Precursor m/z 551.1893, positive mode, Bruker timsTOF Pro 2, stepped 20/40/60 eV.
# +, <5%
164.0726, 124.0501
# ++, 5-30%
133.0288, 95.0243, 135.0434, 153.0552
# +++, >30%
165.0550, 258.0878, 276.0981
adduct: [2M+H]+
formula: C13H13N3O4
precursor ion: C26H27N6O8+
diagnostic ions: 135.0434 = methylenedioxybenzyl or methoxybenzoyl
groups: carboxylic acid, amide, methoxy, benzene ring, pyrazole
smiles: c1(OC)ccc(CNC(=O)c2cn[nH]c2)cc1C(=O)O
